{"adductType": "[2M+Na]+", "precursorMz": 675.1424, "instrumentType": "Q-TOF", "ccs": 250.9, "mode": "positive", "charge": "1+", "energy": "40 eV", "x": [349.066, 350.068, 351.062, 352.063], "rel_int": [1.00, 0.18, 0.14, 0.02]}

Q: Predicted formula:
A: C14H18N2O3S2
Q: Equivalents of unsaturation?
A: 7
